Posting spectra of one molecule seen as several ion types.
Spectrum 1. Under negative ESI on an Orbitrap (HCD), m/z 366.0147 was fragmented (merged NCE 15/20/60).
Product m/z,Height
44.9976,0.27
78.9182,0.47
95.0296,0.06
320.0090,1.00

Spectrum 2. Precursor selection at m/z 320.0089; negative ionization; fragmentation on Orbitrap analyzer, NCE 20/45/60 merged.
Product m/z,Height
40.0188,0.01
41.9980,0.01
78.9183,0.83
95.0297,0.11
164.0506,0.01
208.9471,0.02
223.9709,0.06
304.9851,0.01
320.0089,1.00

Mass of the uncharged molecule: 321.0165 from 366.0147 as [M+HCOO]-; 321.0162 from 320.0089 as [M-H]-.
{"formula": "C15H13BrFNO", "fragments": "from the [M+HCOO]- precursor, 320.0090 C15H12BrFNO-; 95.0296 C6H4F-; 78.9182 Br-", "smiles": "CC(NC(=O)c1ccc(F)cc1)c1ccc(Br)cc1"}
